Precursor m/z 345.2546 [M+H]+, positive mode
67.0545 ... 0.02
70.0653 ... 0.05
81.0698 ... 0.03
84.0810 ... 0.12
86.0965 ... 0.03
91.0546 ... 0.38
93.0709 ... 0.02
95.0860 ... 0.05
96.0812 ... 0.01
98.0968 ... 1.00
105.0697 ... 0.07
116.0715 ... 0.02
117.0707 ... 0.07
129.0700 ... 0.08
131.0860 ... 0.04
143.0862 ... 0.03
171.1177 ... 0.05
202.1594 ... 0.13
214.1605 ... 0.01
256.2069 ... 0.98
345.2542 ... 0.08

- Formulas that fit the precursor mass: C20H37ClO2 (-2.6 ppm), C21H32N2O2 (+2.7 ppm), C18H36N2O2S (-7.0 ppm); 14 CHNOPSFCl formulas within 10 ppm
- Elemental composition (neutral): C21H32N2O2
- m/z 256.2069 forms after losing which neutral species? C3H7NO2
- Double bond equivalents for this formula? 7
- Key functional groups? carboxylic acid, tertiary amine, benzene ring, piperidine
- Best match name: 2-[methyl({1-[(4-phenylcyclohexyl)methyl]piperidin-4-yl})amino]acetic acid
- What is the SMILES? CN(CC(=O)O)C1CCN(CC2CCC(c3ccccc3)CC2)CC1
- MS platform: Bruker timsTOF Pro 2
- Energy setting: 40 eV
- CCS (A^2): 190.4
